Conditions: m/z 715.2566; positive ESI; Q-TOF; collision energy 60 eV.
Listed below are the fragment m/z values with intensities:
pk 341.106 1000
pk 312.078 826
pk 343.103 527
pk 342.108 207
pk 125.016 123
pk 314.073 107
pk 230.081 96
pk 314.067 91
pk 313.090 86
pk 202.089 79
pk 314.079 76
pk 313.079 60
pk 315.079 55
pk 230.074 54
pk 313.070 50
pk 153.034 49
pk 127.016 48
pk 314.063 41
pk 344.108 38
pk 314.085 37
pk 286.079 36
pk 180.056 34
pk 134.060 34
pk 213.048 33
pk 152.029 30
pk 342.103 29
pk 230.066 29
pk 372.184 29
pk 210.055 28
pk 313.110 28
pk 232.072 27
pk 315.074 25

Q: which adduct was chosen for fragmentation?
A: [2M+H]+
Q: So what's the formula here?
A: C19H20ClN3O2
Q: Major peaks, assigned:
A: 341.106 C19H18ClN2O2+; 153.034 C11H5O+; 125.016 C7H6Cl+
Q: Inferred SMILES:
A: NCc1cccc(NC(=O)C2CC(=O)N(Cc3ccccc3Cl)C2)c1
